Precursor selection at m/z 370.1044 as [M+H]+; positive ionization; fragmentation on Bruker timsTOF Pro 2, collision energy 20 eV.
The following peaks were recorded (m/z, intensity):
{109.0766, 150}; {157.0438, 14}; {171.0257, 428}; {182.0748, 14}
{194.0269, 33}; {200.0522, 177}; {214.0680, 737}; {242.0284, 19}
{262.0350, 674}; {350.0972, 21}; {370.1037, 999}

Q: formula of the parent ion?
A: C16H18F2N3O3S+
Q: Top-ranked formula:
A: C16H17F2N3O3S
Q: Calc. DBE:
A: 9
Q: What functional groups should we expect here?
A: amide, benzene ring, pyrazole
Q: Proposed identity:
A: 4-[3-(difluoromethoxy)benzoyl]-3-(1-methyl-1H-pyrazol-4-yl)-1lambda4-thiomorpholin-1-one
Q: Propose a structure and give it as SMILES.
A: Cn1cc(C2CS(=O)CCN2C(=O)c2cccc(OC(F)F)c2)cn1
